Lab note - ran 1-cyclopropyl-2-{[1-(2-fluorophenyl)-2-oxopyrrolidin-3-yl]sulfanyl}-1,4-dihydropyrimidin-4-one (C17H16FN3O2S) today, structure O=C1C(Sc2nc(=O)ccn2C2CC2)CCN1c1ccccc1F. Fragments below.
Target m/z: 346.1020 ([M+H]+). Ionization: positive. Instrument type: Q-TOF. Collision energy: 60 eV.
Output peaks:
124.056 100 C7H7FN+
122.040 56 C7H5FN+
95.029 19 C6H4F+
135.048 18
77.039 13 C6H5+
148.056 11 C9H7FN+
150.072 9 C9H9FN+
109.045 8 C7H6F+
110.060 8
130.066 7 C9H8N+
103.054 7 C8H7+
178.067 7 C10H9FNO+
73.011 6 C3H5S+
153.012 6
